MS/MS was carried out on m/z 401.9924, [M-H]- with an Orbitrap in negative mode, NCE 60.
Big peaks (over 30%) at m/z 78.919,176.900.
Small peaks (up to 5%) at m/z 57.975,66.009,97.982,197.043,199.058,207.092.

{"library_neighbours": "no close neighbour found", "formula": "C17H14BrN3O2S", "class": "Azoles / Triazoles", "groups": "carboxylic acid; thioether; benzene ring; aryl bromide", "smiles": "O=C(O)CSc1nnc(Br)n1-c1ccc(C2CC2)c2ccccc12", "name": "Lesinurad"}
